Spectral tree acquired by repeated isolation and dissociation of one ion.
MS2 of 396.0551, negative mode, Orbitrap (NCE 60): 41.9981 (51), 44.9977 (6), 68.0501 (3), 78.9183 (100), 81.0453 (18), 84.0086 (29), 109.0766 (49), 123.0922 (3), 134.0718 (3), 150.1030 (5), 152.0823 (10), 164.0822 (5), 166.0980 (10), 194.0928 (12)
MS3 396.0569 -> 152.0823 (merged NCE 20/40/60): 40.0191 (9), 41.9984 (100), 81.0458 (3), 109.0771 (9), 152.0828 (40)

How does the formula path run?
C16H19BrN3O4- -(C9H9BrO3)-> C7H10N3O-
Precursor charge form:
[M+HCOO]-
Proposed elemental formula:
C15H18BrN3O2
Compound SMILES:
CCCc1cc(C(=O)NCC(O)c2cccc(Br)c2)n[nH]1
